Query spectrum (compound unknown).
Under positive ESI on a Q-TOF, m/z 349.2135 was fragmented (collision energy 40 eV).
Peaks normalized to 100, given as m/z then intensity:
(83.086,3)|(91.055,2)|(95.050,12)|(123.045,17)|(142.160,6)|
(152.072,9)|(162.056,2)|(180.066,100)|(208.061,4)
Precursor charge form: [M+H]+. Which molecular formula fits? C19H28N2O4. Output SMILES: O=C(CN1C(=O)C2C3CCC(O3)C2C1=O)NCC1CCCCCCC1.
